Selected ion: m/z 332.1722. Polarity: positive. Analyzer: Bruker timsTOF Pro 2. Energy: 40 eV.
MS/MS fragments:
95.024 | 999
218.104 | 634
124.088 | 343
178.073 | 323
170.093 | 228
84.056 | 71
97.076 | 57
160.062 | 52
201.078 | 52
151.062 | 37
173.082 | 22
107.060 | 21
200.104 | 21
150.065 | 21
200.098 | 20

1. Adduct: [M+H]+
2. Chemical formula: C16H21N5O3
3. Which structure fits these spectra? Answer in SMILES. CC(C)(C(=O)O)n1cc(NC(=O)c2ccnn2C2CCCC2)cn1
